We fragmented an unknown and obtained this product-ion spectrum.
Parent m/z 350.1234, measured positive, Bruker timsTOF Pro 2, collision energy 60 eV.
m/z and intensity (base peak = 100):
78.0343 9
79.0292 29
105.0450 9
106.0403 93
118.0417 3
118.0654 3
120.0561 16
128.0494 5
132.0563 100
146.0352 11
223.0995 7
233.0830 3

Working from [M+H]+: M = 350.1234 - 1.0073 = 349.1161 Da.
Against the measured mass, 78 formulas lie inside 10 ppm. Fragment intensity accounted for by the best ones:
C12H16N9O2P -1.0 ppm, 100%
C16H14F3N5O +3.1 ppm, 100%
C18H15N5O3 -3.9 ppm, 100%
C16H14F3N5O and C18H15N5O3 tie on the fragments. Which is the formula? C16H14F3N5O (+3.1 ppm, RDBE 11).
Fragment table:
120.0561 C6H6N3+, loss of C10H9F3N2O
105.0450 C6H5N2+, loss of C10H10F3N3O
Interpreted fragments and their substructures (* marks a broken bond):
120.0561 *c1cn2cccnc2n1
Compound: 2-[({imidazo[1,2-a]pyrimidin-2-yl}methyl)amino]-N-(2,2,2-trifluoroethyl)benzamide. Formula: C16H14F3N5O. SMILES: c1(C(=O)NCC(F)(F)F)ccccc1NCc1cn2cccnc2n1.
